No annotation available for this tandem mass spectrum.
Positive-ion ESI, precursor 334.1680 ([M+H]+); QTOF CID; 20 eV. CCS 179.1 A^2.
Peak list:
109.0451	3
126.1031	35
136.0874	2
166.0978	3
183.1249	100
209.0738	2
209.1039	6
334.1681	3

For [M+H]+ the neutral molecule weighs 334.1680 - 1.0073 = 333.1607.
Formula: C16H20FN5O2, +1.9 ppm, RDBE 9 (one of 37 candidates at 10 ppm).
Peak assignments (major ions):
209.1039 C9H13N4O2+, loss of C7H8FN
166.0978 C8H12N3O+, loss of C8H9FN2O
126.1031 C6H12N3+, loss of C10H9FN2O2
109.0451 C7H6F+, loss of C9H15N5O2; fluorobenzyl
Formula C16H20FN5O2 - structure Cc1nn(C)c(C)c1NC(=O)CNC(=O)NCc1ccc(F)cc1.
